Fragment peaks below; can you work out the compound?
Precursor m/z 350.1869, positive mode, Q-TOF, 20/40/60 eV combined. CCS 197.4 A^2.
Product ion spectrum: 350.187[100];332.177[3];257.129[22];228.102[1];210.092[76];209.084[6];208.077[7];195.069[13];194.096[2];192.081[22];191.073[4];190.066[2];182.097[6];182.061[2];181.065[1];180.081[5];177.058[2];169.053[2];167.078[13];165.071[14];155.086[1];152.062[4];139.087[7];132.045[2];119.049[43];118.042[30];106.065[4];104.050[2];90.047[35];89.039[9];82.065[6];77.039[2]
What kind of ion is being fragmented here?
[M+H]+
Proposed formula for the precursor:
C21H24N3O2+
Assigned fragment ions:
210.092 C14H12NO+, 119.049 C8H7O+, 90.047 C7H6+
Anyone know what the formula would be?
C21H23N3O2
Substructures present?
amide; lactam; tertiary amine; benzene ring; piperidine
Putative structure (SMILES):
c1ccc(CN2CCC3C(=O)NCC3C2)cc1C(=O)Nc1ccccc1
